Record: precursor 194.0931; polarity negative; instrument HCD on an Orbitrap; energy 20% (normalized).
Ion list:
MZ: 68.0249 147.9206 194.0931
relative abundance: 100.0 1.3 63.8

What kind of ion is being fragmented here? [M-H]-
Formula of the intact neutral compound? C9H13N3O2
Annotate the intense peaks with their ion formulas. 68.0249 C2H2N3-
Suggested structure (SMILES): O=C(O)C1CCCCC1n1cncn1
